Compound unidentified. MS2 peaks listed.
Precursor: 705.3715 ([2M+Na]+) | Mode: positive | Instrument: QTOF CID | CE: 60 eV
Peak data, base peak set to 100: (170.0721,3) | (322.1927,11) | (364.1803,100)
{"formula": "C17H25F2N3O2", "smiles": "CCOC1CC(N(C)C(=O)c2cnn(C)c2C(F)F)C12CCCC2"}
